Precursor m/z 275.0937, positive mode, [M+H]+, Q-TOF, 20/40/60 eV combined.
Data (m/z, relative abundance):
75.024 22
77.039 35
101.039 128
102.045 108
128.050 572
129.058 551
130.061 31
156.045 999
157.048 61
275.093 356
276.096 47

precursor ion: C16H11N4O+
fragments: 129.058 C9H7N+, 128.050 C9H6N+, 77.039 C6H5+
diagnostic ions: 77.039 = phenyl
formula: C16H10N4O
rdbe: 14
smiles: c1ccc(-c2noc(-c3cccc4cnccc34)n2)nc1
